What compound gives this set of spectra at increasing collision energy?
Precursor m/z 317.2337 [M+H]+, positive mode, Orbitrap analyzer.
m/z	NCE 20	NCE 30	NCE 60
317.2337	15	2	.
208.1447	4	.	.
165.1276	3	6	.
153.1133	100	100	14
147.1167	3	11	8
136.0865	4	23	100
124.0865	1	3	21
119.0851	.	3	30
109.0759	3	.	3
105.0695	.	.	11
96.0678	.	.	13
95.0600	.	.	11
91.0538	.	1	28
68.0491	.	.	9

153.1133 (C7H13N4+) rules the low-energy spectrum, and 136.0865 (C7H10N3+) rules the high-energy one.
{"fragments": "153.1133 C7H13N4+, 147.1167 C11H15+, 136.0865 C7H10N3+, 124.0865 C6H10N3+, 119.0851 C9H11+, 105.0695 C8H9+", "formula": "C18H28N4O", "smiles": "Cn1nc(C2CC2)nc1CNC1(CO)C2CC3CC(C2)CC1C3"}
